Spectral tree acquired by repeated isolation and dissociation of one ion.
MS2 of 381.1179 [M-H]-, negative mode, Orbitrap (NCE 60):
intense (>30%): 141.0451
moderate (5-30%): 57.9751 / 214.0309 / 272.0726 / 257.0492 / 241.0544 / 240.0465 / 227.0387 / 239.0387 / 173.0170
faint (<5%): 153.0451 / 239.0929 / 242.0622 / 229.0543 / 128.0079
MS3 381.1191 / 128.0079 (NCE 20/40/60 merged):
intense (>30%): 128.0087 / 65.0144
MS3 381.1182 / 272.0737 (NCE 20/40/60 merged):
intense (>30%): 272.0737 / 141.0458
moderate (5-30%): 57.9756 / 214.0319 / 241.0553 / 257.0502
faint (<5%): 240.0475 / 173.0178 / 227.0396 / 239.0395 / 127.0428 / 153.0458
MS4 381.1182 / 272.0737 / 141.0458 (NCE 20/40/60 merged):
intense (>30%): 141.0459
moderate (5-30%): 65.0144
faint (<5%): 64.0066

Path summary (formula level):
C20H18FN4OS-, minus C7H6F gives C13H12N4OS-
FORMULA: C20H19FN4OS
SMILES: COCCn1c(SCc2ccccc2F)nnc1-c1c[nH]c2ccccc12
